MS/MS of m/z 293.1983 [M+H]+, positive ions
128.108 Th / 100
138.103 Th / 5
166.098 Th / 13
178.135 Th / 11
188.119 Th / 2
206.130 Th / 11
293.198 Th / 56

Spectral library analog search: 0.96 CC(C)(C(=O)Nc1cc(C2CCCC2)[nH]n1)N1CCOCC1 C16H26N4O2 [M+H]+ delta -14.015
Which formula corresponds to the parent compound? C15H24N4O2
Precursor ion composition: C15H25N4O2+
Annotate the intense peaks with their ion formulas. 178.135 C10H16N3+, 166.098 C8H12N3O+, 128.108 C7H14NO+
Inferred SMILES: CC(C)(C(=O)Nc1cc2n(n1)CCCC2)N1CCOCC1
Instrument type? Bruker timsTOF Pro 2
CE: 20 eV
Collision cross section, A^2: 171.3
